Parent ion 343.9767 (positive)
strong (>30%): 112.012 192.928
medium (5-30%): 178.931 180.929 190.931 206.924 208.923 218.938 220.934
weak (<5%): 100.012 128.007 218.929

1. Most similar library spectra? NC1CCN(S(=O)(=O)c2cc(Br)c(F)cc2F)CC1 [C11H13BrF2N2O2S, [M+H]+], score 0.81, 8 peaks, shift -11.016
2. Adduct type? [M+H]+
3. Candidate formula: C10H12BrF2NO3S
4. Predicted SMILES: CC(CO)N(C)S(=O)(=O)c1ccc(F)c(Br)c1F
5. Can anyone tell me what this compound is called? 3-bromo-2,4-difluoro-N-(1-hydroxypropan-2-yl)-N-methylbenzene-1-sulfonamide
6. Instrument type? Bruker timsTOF Pro 2
7. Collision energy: 60 eV
8. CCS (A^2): 155.9
